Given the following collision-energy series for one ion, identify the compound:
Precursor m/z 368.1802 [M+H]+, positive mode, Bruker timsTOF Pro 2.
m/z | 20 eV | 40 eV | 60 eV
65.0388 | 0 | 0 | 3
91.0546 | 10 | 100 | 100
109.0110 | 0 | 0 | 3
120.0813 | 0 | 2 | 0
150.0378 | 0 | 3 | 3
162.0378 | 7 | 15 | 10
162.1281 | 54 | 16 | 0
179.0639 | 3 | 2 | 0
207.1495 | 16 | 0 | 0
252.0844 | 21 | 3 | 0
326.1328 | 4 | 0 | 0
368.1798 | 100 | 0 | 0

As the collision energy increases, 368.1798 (C21H26N3OS+) gives way to 91.0546 (C7H7+) as the dominant ion.
Which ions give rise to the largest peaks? 207.1495 C12H19N2O+; 162.1281 C11H16N+; 162.0378 C9H8NS+; 91.0546 C7H7+. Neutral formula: C21H25N3OS. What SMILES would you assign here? n1c(CCNC(=O)CN(Cc2ccccc2)C(C)C)sc2ccccc12.
